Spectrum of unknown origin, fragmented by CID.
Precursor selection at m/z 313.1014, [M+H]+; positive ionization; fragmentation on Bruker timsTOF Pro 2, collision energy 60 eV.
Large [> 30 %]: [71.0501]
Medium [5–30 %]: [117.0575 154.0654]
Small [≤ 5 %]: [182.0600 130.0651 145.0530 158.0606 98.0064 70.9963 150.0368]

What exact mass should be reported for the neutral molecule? 312.0932
PRECURSOR_FORMULA: C17H17N2O2S+
Which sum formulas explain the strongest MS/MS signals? 130.0651 C9H8N+, 117.0575 C8H7N+, 71.0501 C4H7O+
m/z 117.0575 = C8H7N+
The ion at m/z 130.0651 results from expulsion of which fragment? C8H9NO2S
Molecular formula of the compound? C17H16N2O2S
Ring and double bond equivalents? 11
Detected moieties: benzene ring, pyridine, thiazole
Top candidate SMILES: c1cnc2c(OCc3csc(C4CCCO4)n3)cccc2c1
